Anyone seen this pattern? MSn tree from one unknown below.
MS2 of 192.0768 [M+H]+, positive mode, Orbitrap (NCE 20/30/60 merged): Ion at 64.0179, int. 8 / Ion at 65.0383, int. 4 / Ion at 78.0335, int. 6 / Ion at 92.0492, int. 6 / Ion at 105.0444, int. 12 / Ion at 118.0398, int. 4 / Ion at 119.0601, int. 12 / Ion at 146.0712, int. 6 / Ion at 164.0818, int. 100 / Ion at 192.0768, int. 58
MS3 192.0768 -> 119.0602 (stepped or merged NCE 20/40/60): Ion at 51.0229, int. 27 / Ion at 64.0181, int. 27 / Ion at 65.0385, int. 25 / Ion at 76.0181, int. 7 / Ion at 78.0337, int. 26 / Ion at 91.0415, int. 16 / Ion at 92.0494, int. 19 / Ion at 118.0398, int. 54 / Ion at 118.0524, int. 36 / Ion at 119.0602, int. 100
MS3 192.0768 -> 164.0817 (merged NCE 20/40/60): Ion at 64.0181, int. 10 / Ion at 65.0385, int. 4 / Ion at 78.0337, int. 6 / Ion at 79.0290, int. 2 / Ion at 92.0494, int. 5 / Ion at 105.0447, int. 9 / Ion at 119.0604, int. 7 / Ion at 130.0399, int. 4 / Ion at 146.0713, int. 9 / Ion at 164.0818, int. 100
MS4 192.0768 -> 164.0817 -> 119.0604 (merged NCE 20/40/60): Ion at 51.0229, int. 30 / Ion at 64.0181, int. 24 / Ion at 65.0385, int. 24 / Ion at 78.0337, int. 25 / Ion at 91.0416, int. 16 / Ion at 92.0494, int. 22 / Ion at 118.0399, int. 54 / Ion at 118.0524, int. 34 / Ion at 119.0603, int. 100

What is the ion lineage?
C9H10N3O2+ -(CO)-> C8H10N3O+ -(CH3NO)-> C7H7N2+
1. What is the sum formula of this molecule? C9H9N3O2
2. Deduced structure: Cc1nn(C)c2nc(C(=O)O)ccc12
3. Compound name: 1,3-dimethyl-1H-pyrazolo[3,4-b]pyridine-6-carboxylic acid
